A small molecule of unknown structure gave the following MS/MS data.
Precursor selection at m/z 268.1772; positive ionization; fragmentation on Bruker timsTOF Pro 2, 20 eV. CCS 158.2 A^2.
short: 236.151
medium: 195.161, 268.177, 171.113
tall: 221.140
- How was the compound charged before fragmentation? [M+H]+
- What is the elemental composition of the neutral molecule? C12H21N5O2
- Proposed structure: CONC(=O)N1CCCC(Cn2nc(C)nc2C)C1
- Common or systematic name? 3-[(3,5-dimethyl-1H-1,2,4-triazol-1-yl)methyl]-N-methoxypiperidine-1-carboxamide
